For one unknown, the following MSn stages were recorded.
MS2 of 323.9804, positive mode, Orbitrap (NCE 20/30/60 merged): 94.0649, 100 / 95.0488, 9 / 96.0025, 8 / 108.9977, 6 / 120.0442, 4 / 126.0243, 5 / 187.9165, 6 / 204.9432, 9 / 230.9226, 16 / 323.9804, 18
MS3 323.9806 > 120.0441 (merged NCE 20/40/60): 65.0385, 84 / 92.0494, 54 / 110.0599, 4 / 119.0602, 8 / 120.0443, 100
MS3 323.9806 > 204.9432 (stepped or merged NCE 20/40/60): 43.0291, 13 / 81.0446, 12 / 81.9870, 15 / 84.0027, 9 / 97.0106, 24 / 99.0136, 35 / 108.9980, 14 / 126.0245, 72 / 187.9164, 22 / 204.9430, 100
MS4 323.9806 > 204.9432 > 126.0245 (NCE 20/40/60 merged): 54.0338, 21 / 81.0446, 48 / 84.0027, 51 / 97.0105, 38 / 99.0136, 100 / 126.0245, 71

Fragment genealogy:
C12H11BrN3OS+ -(C5H5BrN2S)-> C7H6NO+
C12H11BrN3OS+ -(C7H5NO)-> C5H6BrN2S+ -(Br)-> C5H6N2S+
ADDUCT	[M+H]+
FORMULA	C12H10BrN3OS
SMILES	O=C(NN=Cc1ccc(Br)s1)Nc1ccccc1
NAME	5-bromo-2-thiophenecarbaldehyde N-phenylsemicarbazone
